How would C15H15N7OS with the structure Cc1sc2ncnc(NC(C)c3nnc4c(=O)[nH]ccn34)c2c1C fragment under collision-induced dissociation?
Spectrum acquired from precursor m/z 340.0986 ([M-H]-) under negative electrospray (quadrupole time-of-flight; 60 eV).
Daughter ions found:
108.020 93
117.046 3
124.023 29
135.016 3
135.032 7 C5H3N4O-
144.058 3
150.026 3 C7H6N2S-
161.048 43 C7H5N4O-
162.014 6 C7H4N3S-
163.021 61
176.029 10 C8H6N3S-
178.045 100 C8H8N3S-
CCS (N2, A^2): 187.9
